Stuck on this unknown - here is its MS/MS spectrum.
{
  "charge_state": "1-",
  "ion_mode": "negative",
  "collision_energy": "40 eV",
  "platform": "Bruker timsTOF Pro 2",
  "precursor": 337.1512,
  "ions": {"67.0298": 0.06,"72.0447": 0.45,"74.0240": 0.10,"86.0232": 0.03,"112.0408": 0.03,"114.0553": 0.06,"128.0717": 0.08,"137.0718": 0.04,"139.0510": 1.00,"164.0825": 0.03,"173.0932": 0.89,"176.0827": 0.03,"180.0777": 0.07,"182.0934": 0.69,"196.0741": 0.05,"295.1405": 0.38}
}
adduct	[M-H]-
neutral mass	338.1590
precursor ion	C15H21N4O5-
fragments	295.1405 C13H19N4O4-; 182.0934 C8H12N3O2-; 173.0932 C7H13N2O3-; 139.0510 C6H7N2O2-; 72.0447 C3H6NO-
neutral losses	C2H2O (ketene) to 295.1405
diagnostic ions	74.0240 = glycinate
formula	C15H22N4O5
rdbe	7
groups	carboxylic acid, amide, morpholine, pyrazole
smiles	CC(=O)N(CC(=O)O)CC1CN(C(=O)C(C)n2cccn2)CCO1
name	2-[N-({4-[2-(1H-pyrazol-1-yl)propanoyl]morpholin-2-yl}methyl)acetamido]acetic acid
